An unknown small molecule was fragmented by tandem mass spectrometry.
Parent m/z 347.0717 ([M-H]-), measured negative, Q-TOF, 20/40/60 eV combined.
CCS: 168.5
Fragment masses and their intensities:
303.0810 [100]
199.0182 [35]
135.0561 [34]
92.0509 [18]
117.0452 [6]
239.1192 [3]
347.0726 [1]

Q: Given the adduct [M-H]-, what is the neutral mass? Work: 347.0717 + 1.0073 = 348.0790 Da.
Accurate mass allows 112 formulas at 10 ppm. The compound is C16H16N2O5S (+2.8 ppm, 10 rings plus double bonds).
Which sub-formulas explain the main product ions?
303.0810 C15H15N2O3S-, loss of carbon dioxide (CO2)
199.0182 C7H7N2O3S-, loss of C9H8O2
92.0509 C6H6N-, loss of C10H9NO5S
Structural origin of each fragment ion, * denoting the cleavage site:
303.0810 *Cc1ccccc1CNS(=O)(=O)c1ccc(C(N)=O)cc1
199.0182 *NS(=O)(=O)c1ccc(C(N)=O)cc1
The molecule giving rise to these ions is NC(=O)c1ccc(S(=O)(=O)NCc2ccccc2CC(=O)O)cc1 (C16H16N2O5S).
